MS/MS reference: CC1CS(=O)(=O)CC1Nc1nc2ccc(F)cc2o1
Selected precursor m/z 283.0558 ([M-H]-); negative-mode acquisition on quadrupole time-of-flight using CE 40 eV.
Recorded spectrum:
m/z 63.961 [53] | 78.985 [183] | 136.020 [123] | 150.027 [817] | 151.031 [1000] | 177.047 [529].
CCS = 172.2
